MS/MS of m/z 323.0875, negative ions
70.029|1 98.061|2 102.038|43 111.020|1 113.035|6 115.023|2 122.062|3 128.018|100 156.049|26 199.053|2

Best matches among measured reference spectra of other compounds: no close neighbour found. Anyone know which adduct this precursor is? [M-H]-. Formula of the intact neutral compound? C15H17FN2O3S. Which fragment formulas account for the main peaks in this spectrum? 156.049 C7H10NOS-, 128.018 C5H6NOS-, 102.038 C4H8NS-. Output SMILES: c1(C)c(C)sc(=O)n1CCC(=O)NCc1ccc(O)c(F)c1. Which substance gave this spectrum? 3-(4,5-dimethyl-2-oxo-2,3-dihydro-1,3-thiazol-3-yl)-N-[(3-fluoro-4-hydroxyphenyl)methyl]propanamide. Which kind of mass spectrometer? Bruker timsTOF Pro 2. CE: 40 eV. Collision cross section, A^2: 168.8.
